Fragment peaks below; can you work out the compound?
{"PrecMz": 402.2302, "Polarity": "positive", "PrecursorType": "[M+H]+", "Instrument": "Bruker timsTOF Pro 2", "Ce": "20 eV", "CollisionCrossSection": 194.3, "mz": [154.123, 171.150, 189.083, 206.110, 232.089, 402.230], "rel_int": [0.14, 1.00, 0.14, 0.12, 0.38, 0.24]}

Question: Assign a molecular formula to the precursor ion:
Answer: C21H29FN5O2+
Question: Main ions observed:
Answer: 232.089 C12H11FN3O+, 206.110 C11H13FN3+, 189.083 C11H10FN2+, 171.150 C9H19N2O+, 154.123 C9H16NO+
Question: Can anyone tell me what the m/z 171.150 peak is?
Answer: C9H19N2O+
Question: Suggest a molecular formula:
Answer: C21H28FN5O2
Question: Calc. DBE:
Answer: 10
Question: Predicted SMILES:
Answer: Cn1ccnc1C(NC(=O)NCCCN1CCCCCC1=O)c1cccc(F)c1
